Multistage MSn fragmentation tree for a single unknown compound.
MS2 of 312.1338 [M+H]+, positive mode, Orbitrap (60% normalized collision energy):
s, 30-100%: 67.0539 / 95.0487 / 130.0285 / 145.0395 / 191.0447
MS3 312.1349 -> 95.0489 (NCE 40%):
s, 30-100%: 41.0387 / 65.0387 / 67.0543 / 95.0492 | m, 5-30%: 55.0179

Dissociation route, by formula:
C17H18N3O3+ -(C11H11N3O2)-> C6H7O+
What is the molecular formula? C17H17N3O3
Please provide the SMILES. CCn1nc(C(=O)NC(C)c2ccco2)c2ccccc2c1=O
